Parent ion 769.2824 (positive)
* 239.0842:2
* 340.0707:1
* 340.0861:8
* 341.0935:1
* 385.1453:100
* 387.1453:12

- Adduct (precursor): [2M+H]+
- Empirical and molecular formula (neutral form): C18H20N6O2S
- Which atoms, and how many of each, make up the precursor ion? C36H41N12O4S2+
- Structure, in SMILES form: CN(C)S(=O)(=O)c1ccc2c(c1)CCN2Cc1nnnn1-c1ccccc1
- Instrument: Bruker timsTOF Pro 2
- CE: 20 eV
- CCS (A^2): 263.3
